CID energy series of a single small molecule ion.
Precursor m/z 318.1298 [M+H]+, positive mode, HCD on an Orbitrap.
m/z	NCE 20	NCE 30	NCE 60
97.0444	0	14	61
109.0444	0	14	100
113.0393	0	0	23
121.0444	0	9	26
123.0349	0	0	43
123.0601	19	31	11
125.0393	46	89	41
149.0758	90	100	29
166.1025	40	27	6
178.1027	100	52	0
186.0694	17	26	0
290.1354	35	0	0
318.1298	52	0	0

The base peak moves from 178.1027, C11H13FN+, at the lowest energy to 109.0444, C7H6F+, at the highest.
{"fragments": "290.1354 C17H18F2NO+, 178.1027 C11H13FN+, 166.1025 C10H13FN+, 149.0758 C10H10F+, 125.0393 C7H6FO+, 123.0601 C8H8F+, 121.0444 C8H6F+, 113.0393 C6H6FO+", "formula": "C18H17F2NO2", "smiles": "O=C(COc1ccc(F)cc1)NCC1(c2ccc(F)cc2)CC1"}
